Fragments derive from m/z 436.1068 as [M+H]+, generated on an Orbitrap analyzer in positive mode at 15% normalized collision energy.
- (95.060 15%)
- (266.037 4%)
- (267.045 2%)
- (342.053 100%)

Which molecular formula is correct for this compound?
C23H18ClN3O4
Which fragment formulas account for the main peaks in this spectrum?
342.053 C18H13ClNO4+, 266.037 C16H9ClNO+, 95.060 C5H7N2+
Compound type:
Hydroxyquinolines
Any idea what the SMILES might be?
O=C(O)COc1ccccc1C(Nc1ccccn1)c1cc(Cl)c2cccnc2c1O
Putative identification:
Mcl1-IN-1
